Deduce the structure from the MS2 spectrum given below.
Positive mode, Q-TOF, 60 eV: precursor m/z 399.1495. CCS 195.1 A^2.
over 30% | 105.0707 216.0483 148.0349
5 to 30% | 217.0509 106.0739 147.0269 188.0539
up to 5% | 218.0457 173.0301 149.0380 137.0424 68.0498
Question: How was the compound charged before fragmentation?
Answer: [M+H]+
Question: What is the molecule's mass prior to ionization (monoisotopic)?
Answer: 398.1413
Question: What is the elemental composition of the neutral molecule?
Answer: C20H22N4O3S
Question: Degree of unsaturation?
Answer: 12
Question: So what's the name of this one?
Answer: (3R,5R)-5-(5-ethyl-1,3,4-oxadiazol-2-yl)-1-{2-[(4-methylphenyl)methyl]-1,3-thiazole-4-carbonyl}pyrrolidin-3-ol
Question: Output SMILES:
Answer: CCc1nnc(C2CC(O)CN2C(=O)c2csc(Cc3ccc(C)cc3)n2)o1
